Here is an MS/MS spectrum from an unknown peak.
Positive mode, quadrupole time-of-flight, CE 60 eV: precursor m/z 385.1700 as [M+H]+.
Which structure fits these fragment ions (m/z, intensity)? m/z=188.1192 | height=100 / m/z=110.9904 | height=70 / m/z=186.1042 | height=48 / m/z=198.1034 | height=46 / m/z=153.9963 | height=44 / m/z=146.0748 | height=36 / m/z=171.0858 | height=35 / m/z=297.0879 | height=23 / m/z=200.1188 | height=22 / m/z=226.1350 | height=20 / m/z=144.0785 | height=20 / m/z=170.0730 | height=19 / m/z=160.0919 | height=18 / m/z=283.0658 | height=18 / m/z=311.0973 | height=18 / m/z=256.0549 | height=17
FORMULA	C20H24N4O2S
GROUPS	amide; aniline nitrogen; benzene ring; pyrrolidine; thiophene
SMILES	NC(=O)c1ccc(C(=O)Nc2c(N3CCCC3)cccc2N2CCCC2)s1
